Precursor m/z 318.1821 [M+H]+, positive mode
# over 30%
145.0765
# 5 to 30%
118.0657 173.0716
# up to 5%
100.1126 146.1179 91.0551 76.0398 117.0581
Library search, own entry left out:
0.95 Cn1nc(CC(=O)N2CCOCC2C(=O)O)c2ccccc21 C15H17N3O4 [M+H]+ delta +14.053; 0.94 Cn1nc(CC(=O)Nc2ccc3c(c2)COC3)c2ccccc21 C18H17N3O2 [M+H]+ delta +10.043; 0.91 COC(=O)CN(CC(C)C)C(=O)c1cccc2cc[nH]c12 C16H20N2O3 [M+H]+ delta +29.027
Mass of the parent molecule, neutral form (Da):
317.1739
Possible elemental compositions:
C8H25FN7O3P (+2.4 ppm), C17H23N3O3 (+2.8 ppm), C12H21F2N7O (-8.6 ppm), C14H24F5NO (-9.4 ppm), C22H23NO (-9.9 ppm); 23 CHNOPSFCl formulas within 10 ppm
What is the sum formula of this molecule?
C17H23N3O3
Major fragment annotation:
173.0716 C10H9N2O+; 146.1179 C7H16NO2+; 145.0765 C9H9N2+; 100.1126 C6H14N+
Functional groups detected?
carboxylic acid, amide, benzene ring, pyrazole
What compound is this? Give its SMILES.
Cn1nc(CC(=O)N(CC(=O)O)CC(C)(C)C)c2ccccc21
Instrument:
Bruker timsTOF Pro 2
Collision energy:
40 eV
Collision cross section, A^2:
178.1
